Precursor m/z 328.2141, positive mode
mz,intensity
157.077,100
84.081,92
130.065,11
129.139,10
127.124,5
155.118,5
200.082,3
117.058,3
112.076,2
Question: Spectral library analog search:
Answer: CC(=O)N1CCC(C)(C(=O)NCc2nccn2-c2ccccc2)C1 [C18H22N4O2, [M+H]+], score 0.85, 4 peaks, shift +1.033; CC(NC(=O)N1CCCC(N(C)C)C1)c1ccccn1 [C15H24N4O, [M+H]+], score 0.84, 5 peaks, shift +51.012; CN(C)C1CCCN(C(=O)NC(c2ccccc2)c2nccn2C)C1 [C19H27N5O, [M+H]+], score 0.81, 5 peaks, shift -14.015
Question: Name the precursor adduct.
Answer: [M+H]+
Question: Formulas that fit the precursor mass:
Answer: C15H26FN5O2 (-0.7 ppm), C18H25N5O (+2.8 ppm), C14H30FNO6 (+3.4 ppm), C13H31FN3O3P (-5.8 ppm), C15H29N5OS (-7.5 ppm); 16 CHNOPSFCl formulas within 10 ppm
Question: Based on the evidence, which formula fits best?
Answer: C18H25N5O
Question: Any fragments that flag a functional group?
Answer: 84.081 = tetrahydropyridinium (piperidine type)
Question: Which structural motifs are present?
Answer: tertiary amine, urea, benzene ring, piperidine, pyrazole
Question: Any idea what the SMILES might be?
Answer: CN(C)C1CCCN(C(=O)NCc2ccccc2-n2cccn2)C1
Question: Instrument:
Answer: Bruker timsTOF Pro 2
Question: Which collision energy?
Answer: 40 eV
Question: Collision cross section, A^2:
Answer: 175.0
